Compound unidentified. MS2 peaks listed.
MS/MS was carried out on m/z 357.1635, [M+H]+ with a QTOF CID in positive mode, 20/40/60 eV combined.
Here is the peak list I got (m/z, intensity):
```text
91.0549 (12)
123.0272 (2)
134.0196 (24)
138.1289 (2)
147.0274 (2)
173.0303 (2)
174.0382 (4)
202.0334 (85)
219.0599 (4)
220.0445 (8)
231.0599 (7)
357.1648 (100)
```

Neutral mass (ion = [M+H]+): 357.1635 - 1.0073 = 356.1562 Da.
10 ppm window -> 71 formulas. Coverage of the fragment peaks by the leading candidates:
C11H26FN6O2PS +0.7 ppm, 89%
C20H24N2O2S +1.1 ppm, 100%
C15H25ClN6S +3.5 ppm, 95%
C13H21FN8OS +5.4 ppm, 95%
Under C20H24N2O2S, m/z 220.0445 reads as C11H10NO2S+; under C15H25ClN6S it has no valid formula.
Best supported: C20H24N2O2S, mass error +1.1 ppm, RDBE 10.
Annotated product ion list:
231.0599 C12H11N2OS+, loss of C8H14O
220.0445 C11H10NO2S+, loss of C9H15N
219.0599 C11H11N2OS+, loss of C9H14O
202.0334 C11H8NOS+, loss of C9H17NO
174.0382 C10H8NS+, loss of C10H17NO2
91.0549 C7H7+, loss of C13H18N2O2S; benzyl/tropylium
Structure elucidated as O=C(c1csc(Cc2ccccc2)n1)N1CCC(C2CCCO2)CC1; its formula is C20H24N2O2S.
Spatial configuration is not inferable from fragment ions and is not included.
